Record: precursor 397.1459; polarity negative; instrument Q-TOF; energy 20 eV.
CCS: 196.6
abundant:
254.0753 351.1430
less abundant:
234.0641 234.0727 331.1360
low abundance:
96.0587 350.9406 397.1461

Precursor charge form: [M+HCOO]-. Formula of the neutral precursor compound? C15H21FN6OS. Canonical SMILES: Cc1nc(CN2CC(F)CC2CNC(=O)Nc2cnn(C)c2)cs1.
